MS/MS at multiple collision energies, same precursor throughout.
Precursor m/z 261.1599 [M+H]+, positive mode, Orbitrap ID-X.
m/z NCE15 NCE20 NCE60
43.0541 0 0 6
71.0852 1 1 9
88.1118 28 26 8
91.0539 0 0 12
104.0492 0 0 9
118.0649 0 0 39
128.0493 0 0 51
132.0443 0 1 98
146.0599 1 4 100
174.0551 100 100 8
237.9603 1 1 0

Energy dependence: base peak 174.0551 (C10H8NO2+) at low CE -> 146.0599 (C9H8NO+) at high CE.
State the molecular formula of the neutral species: C15H20N2O2
Assigned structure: CC(C)CCNC(C(=O)O)c1c[nH]c2ccccc12
Give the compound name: 1H-indol-3-yl[(3-methylbutyl)amino]acetic acid
